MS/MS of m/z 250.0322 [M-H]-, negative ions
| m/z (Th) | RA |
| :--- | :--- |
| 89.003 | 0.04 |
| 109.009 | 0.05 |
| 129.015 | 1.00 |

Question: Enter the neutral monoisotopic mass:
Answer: 251.0394
Question: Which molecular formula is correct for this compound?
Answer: C12H7F2NO3
Question: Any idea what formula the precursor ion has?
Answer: C12H6F2NO3-
Question: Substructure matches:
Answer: carboxylic acid; benzene ring; pyridine; aryl fluoride
Question: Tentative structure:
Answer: O=C(O)c1ccnc(Oc2ccc(F)cc2F)c1
Question: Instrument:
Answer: Orbitrap ID-X
Question: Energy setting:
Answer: 60% (normalized)
